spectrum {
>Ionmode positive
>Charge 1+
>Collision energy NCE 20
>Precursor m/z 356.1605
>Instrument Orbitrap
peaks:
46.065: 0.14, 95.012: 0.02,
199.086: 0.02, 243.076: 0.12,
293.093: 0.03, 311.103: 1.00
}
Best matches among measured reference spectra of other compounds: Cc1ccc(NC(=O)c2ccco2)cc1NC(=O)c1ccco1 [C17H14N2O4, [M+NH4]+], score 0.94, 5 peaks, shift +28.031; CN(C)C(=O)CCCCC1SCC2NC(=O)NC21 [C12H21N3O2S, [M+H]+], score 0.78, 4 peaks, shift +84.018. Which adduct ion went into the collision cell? [M+NH4]+. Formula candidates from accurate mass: C19H18N2O4 (+0.1 ppm), C12H23F4O4P (-1.0 ppm), C16H22ClF3O2 (+1.9 ppm); 36 CHNOPSFCl formulas within 5 ppm. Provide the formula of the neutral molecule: C19H18N2O4. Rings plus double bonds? 12. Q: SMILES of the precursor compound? C(=O)(c1ccc2c(c1)N(C)C(=O)c1ccccc1O2)N1CCOCC1.
